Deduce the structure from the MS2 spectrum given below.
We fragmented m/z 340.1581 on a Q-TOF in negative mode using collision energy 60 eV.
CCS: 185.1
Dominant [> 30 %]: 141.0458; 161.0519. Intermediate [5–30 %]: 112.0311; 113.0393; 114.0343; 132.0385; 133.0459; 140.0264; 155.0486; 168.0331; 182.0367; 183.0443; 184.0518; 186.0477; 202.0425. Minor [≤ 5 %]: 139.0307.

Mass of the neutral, [M-H]- basis: 340.1581 + 1.0073 = 341.1654 Da
Got 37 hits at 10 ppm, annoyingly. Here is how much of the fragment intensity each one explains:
C18H20FN5O +0.6 ppm, 100%
C11H28N5O3PS +1.0 ppm, 77%
C15H21F2N5O2 -2.8 ppm, 75%
C16H25FN3O2P -4.3 ppm, 75%
Selected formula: C18H20FN5O (error +0.6 ppm, RDBE 11).
Can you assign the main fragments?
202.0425 C10H5FN3O-, loss of C8H14N2
186.0477 C10H5FN3-, loss of C8H14N2O
184.0518 C10H6N3O-, loss of C8H13FN2
183.0443 C10H5N3O-, loss of C8H14FN2
182.0367 C10H4N3O-, loss of C8H15FN2
161.0519 C9H6FN2-, loss of C9H13N3O
141.0458 C9H5N2-, loss of C9H14FN3O
139.0307 C9H3N2-, loss of C9H16FN3O
Pieces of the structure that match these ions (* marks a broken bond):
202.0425 *NC(=O)c1c[nH]nc1-c1ccccc1F
184.0518 *NC(=O)c1c[nH]nc1-c1ccccc1*
183.0443 *NC(=O)c1c[nH]nc1-c1ccccc1*
182.0367 *NC(=O)c1c[nH]nc1-c1ccccc1*
Verdict: CC(NC(=O)c1c[nH]nc1-c1ccccc1F)c1cnn(C(C)C)c1 (formula C18H20FN5O).
